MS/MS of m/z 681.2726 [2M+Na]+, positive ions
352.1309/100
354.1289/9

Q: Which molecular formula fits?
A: C14H23N3O4S
Q: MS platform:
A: Bruker timsTOF Pro 2
Q: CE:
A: 40 eV
Q: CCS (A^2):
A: 253.0
